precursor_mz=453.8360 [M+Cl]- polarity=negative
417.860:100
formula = C12H7I2N
fragments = 417.860 C12H6I2N-
np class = Alkaloids > Tryptophan alkaloids
smiles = Ic1ccc2[nH]c3ccc(I)cc3c2c1
name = 3,6-Diiodo-9H-carbazole
reported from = Kyrtuthrix maculans
instrument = Orbitrap ID-X
collision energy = NCE 15
